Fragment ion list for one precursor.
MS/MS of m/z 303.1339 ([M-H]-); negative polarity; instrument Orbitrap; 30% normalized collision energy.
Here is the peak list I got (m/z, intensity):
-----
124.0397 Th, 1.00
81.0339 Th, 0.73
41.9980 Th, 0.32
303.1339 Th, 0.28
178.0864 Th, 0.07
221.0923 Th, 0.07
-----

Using [M-H]-, the arithmetic 303.1339 + 1.0073 gives 304.1412 Da for M.
For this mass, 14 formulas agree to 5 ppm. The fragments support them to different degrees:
C10H21N6O3P -0.3 ppm, 100%
C11H21ClN6O2 -0.9 ppm, 100%
C9H17FN8O3 +1.4 ppm, 100%
C16H20N2O4 -3.7 ppm, 100%
Tie-break: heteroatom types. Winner C16H20N2O4 (-3.7 ppm, RDBE 8); runner-up C10H21N6O3P needs more element kinds.
Assign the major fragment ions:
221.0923 C11H13N2O3-, loss of C5H6O
178.0864 C10H12NO2-, loss of C6H7NO2
124.0397 C6H6NO2-, loss of C10H13NO2
81.0339 C5H5O-, loss of C11H14N2O3
41.9980 CNO-, loss of C15H19NO3; cyanate
Identification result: 2-methyl-N-{4-[(2-methyl-3-furoyl)amino]butyl}-3-furamide (C16H20N2O4) with SMILES Cc1occc1C(=O)NCCCCNC(=O)c1ccoc1C.
